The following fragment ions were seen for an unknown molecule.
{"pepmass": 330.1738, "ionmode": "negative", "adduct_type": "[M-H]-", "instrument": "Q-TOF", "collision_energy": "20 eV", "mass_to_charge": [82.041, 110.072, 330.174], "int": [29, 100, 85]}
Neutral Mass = 331.1808
Precursor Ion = C17H21FN5O-
Fragments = 110.072 C5H8N3-; 82.041 C3H4N3-
Formula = C17H22FN5O
Rdbe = 9
Groups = aniline nitrogen, urea, benzene ring, piperidine, pyrazole, aryl fluoride
Smiles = CCn1nccc1NC(=O)NC1CCCN(c2ccccc2F)C1
